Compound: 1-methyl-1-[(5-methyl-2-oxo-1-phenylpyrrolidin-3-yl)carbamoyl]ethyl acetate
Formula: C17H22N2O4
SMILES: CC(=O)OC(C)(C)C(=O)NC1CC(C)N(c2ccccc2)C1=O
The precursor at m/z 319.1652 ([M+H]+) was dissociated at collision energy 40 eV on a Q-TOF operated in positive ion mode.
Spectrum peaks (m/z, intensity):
HIGH (> 30 %): m/z 120.081	174.092	231.150
MID (5–30 %): m/z 118.066	132.045	146.097	191.118
LOW (≤ 5 %): m/z 203.119
Collision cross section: 173.4
